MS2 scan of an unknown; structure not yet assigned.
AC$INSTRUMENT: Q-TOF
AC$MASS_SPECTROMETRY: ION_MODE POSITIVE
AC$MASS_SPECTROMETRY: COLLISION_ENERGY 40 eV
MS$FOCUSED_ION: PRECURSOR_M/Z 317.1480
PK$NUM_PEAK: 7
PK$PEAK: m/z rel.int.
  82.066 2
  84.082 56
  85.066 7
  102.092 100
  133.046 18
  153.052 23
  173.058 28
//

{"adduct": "[M+H]+", "neutral_mass": "316.1399", "precursor_ion": "C15H20F3N2O2+", "fragments": "173.058 C9H8F3+, 102.092 C5H12NO+, 85.066 C5H9O+, 84.082 C5H10N+", "formula": "C15H19F3N2O2", "name": "(2S)-2-(hydroxymethyl)-N-[(1R)-1-[4-(trifluoromethyl)phenyl]ethyl]pyrrolidine-1-carboxamide", "smiles": "C1CCC(CO)N1C(=O)NC(C)c1ccc(C(F)(F)F)cc1"}
